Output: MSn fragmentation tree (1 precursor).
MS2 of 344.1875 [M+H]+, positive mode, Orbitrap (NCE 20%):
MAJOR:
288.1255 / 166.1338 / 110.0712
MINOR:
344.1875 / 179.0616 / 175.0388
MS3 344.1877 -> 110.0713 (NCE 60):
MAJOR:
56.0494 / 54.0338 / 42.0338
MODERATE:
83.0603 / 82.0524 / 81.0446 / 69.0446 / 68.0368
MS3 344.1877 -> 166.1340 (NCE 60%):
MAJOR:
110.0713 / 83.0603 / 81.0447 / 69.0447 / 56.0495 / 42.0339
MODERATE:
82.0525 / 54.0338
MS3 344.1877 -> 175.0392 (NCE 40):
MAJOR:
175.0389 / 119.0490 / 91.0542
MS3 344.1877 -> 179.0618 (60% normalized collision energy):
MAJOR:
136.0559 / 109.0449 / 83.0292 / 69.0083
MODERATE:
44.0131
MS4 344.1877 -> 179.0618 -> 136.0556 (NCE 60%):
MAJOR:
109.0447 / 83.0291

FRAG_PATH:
C18H23FN5O+ -(C13H15FN2O)-> C5H8N3+
C18H23FN5O+ -(C9H7FN2O)-> C9H16N3+
C18H23FN5O+ -(C9H15N3)-> C9H8FN2O+ -(CHNO)-> C8H7FN+
1. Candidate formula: C18H22FN5O
2. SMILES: Cc1cc(-c2noc(C(C)Nc3cnn(C(C)(C)C)c3)n2)ccc1F
